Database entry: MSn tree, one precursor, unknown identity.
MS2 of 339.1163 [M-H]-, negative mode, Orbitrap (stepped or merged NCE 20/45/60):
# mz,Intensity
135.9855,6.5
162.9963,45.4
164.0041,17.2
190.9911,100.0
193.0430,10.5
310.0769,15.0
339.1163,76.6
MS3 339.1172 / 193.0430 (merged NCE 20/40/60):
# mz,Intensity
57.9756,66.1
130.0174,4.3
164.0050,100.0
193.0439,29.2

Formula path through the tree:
C19H19N2O2S-, minus C10H10O gives C9H9N2OS-
Q: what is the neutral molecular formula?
C19H20N2O2S
Structure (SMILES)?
CCOc1ccc2nc(NC(=O)C(CC)c3ccccc3)sc2c1
